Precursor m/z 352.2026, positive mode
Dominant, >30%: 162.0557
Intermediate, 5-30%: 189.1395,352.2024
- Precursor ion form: [M+H]+
- Formula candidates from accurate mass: C21H25N3O2 (+1.8 ppm), C13H29N5O4S (+3.7 ppm), C26H25N (-9.6 ppm); 33 CHNOPSFCl formulas within 10 ppm
- Deduce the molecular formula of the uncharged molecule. C21H25N3O2
- Output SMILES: Cc1ccc(C)c(N2CCN(Cc3ccc4c(c3)NC(=O)CO4)CC2)c1
- Instrument: Bruker timsTOF Pro 2
- Collision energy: 20 eV
- CCS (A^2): 196.6
